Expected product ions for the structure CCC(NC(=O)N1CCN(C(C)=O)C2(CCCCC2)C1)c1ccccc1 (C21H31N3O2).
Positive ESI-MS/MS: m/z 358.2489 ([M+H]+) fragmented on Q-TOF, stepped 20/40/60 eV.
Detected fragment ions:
strong	86.0609 91.0551 197.1654
medium	87.0573 95.0863 99.0560 103.0875 129.0663 180.1388 181.1345 240.1712 358.2499
